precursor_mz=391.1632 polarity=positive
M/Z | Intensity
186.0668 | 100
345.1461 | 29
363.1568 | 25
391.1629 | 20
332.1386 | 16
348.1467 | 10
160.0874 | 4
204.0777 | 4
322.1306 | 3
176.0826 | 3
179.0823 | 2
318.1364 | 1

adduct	[M+H]+
formula	C19H18N8O2
rdbe	15
smiles	COc1ccc(NC(=O)c2ccc(-n3cncn3)cc2C)cc1-n1nnnc1C
instrument	Bruker timsTOF Pro 2
collision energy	20 eV
ccs	191.1
